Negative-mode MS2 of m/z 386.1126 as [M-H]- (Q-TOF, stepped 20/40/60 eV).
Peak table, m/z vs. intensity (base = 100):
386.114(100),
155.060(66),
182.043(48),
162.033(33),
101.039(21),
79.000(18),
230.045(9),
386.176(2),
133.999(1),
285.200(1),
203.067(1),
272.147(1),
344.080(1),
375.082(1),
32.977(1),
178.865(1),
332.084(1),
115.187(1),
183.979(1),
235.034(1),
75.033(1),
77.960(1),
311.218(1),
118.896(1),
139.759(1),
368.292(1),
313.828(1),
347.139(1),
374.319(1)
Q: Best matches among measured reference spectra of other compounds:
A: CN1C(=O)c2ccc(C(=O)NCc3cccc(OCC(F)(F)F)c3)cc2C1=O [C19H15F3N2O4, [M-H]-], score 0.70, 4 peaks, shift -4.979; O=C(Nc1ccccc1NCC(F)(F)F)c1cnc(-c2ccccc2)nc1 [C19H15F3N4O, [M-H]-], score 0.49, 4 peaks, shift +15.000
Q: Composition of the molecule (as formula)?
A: C20H16F3N3O2
Q: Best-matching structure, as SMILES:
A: O=C(NCc1cccc(OCC(F)(F)F)c1)c1cnnc(-c2ccccc2)c1
